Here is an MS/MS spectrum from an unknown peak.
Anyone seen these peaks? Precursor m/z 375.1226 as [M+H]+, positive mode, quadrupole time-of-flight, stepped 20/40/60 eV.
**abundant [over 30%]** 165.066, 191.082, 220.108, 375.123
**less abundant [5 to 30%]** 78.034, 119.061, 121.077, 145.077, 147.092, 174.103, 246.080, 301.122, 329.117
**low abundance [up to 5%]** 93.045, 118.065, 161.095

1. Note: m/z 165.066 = C8H9N2O2+
2. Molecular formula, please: C18H19ClN4O3
3. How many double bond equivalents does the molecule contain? 11
4. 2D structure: O=C(CN1CCN(c2cccc(C(=O)O)n2)CC1)Nc1ccc(Cl)cc1
